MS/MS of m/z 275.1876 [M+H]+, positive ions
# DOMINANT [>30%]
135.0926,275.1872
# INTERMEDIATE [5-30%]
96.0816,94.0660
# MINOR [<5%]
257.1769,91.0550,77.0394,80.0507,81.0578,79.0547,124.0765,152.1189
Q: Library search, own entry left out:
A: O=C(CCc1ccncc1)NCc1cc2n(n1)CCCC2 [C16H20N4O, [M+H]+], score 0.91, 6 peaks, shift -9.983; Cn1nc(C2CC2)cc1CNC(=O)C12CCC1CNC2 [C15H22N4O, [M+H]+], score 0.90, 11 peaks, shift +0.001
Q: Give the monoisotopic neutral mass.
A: 274.1794
Q: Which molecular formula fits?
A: C15H22N4O
Q: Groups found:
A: amide, secondary amine, pyrrolidine, pyrazole
Q: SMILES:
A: Cn1nc(CNC(=O)C23CCC2CNC3)cc1C1CC1
Q: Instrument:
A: Bruker timsTOF Pro 2
Q: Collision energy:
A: 20/40/60 eV combined
Q: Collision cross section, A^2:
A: 173.7
